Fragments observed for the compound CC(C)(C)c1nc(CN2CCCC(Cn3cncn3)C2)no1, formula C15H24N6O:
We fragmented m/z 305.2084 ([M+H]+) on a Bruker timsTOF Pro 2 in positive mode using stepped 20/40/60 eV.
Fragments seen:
strong (>30%): 179.130
medium (5-30%): 110.097 136.088 305.209
weak (<5%): 135.092 236.176
